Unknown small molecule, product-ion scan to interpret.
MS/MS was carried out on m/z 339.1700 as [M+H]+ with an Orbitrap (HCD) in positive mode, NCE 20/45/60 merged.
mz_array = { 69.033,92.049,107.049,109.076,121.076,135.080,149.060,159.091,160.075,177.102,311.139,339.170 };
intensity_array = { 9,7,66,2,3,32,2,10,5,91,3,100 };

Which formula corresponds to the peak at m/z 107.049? C7H7O+
The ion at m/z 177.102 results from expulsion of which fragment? C10H10O2
Best-fit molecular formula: C20H22N2O3
Groups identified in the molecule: amide, lactam, benzene ring
2D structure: CCOc1ccc(CC(=O)Nc2cccc(N3CCCC3=O)c2)cc1
